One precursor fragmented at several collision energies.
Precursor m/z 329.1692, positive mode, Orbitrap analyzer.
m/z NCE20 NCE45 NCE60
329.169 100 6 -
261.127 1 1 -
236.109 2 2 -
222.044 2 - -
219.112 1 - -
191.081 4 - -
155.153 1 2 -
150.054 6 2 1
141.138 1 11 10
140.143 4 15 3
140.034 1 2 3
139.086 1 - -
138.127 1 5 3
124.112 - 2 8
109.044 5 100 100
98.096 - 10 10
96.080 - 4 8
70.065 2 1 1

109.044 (C7H6F+) becomes the base peak at high energy, while 329.169 (C16H26FN2O2S+) holds that role at low energy.
Question: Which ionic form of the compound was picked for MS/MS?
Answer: [M+H]+
Question: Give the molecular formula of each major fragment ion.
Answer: 141.138 C8H17N2+, 140.143 C9H18N+, 109.044 C7H6F+
Question: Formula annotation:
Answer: C16H25FN2O2S
Question: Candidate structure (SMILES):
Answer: c1(F)ccc(CS(=O)(=O)NCC2CCN(C(C)C)CC2)cc1
